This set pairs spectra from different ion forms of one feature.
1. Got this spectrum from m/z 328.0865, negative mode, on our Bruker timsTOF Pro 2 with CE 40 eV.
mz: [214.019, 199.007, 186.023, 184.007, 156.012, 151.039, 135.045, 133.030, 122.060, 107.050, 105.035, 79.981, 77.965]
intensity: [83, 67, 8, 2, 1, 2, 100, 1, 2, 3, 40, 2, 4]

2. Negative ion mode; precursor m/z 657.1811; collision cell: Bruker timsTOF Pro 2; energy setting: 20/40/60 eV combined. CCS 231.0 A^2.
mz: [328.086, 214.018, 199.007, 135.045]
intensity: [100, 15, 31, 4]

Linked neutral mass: 329.0938 from 328.0865 as [M-H]-, 329.0942 from 657.1811 as [2M-H]-
What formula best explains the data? C14H19NO6S
Major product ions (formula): from the [M-H]- precursor, 214.019 C8H8NO4S-, 199.007 C8H7O4S-, 186.023 C7H8NO3S-, 135.045 C8H7O2-, 105.035 C7H5O-
Which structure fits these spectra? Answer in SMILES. CCC(C)C(NS(=O)(=O)c1cc2c(cc1C)OCO2)C(=O)O
